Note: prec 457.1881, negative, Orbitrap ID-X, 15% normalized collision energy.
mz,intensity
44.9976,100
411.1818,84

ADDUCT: [M+HCOO]-
CANDIDATE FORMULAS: C25H24N4O2 (-0.1 ppm), C17H34ClN2O5P (+1.2 ppm), C16H30ClFN4O5 (+2.5 ppm), C15H30FN4O6P (+2.9 ppm), C23H29N2O3P (-4.1 ppm); 58 CHNOPSFCl formulas within 5 ppm
FORMULA: C25H24N4O2
RDBE: 16
SMILES: CC(C)Cn1c(=O)c(-c2ccc(C(=O)NCc3ccncc3)cc2)nc2ccccc21
NAME: 4-[4-(2-METHYLPROPYL)-3-OXO-3,4-DIHYDROQUINOXALIN-2-YL]-N-[(PYRIDIN-4-YL)METHYL]BENZAMIDE
